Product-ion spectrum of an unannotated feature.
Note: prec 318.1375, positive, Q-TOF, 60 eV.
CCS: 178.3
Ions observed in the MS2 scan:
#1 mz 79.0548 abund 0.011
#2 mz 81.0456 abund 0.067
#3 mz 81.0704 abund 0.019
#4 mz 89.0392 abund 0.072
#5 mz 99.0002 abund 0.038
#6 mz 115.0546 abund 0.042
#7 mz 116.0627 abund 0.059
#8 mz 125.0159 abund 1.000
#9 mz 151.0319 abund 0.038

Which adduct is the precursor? [M+H]+
Empirical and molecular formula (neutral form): C17H20ClN3O
Structure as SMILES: O=C(NCc1ncc[nH]1)C1(c2cccc(Cl)c2)CCCCC1
